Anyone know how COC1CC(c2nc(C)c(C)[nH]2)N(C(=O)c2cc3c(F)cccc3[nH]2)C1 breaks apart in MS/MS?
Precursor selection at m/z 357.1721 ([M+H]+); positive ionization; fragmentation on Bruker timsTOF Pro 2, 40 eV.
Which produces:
Strong (>30%):
147.093, 162.036
Medium (5-30%):
97.077, 123.093, 164.119
Weak (<5%):
134.041, 135.093, 203.063
CCS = 191.0
